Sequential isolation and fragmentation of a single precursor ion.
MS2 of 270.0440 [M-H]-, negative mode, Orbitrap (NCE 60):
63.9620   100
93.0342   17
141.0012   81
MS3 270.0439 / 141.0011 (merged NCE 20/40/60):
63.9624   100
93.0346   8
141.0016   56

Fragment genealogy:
C11H12NO5S-, minus C5H7NO3 gives C6H5O2S-
From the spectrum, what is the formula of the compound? C11H13NO5S
Translate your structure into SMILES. c1(S(=O)(=O)N2CC(O)CC2C(=O)O)ccccc1
